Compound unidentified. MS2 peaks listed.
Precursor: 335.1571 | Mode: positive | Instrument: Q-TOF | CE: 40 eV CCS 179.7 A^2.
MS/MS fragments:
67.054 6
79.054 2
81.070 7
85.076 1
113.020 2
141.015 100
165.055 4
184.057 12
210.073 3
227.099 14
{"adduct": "[M+H]+", "neutral_mass": "334.1493", "fragments": "227.099 C11H13F2N2O+, 184.057 C9H8F2NO+, 141.015 C7H3F2O+, 81.070 C6H9+, 67.054 C5H7+", "formula": "C18H20F2N2O2", "smiles": "O=C(CC1C=CCC1)N1CCN(C(=O)c2ccc(F)cc2F)CC1"}
